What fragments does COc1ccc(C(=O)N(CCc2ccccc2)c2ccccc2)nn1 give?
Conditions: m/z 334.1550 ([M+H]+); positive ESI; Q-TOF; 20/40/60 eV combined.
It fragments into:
mz,intensity,formula
77.0390,85,C6H5+
79.0548,85,C6H7+
81.0451,58,C4H5N2+
82.0305,42,
103.0548,91,C8H7+
105.0704,734,C8H9+
109.0402,211,C5H5N2O+
137.0354,248,C6H5N2O2+
224.1084,45,C15H14NO+
230.0933,107,C12H12N3O2+
316.1459,80,C20H18N3O+
334.1557,999,C20H20N3O2+
Collision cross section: 177.3
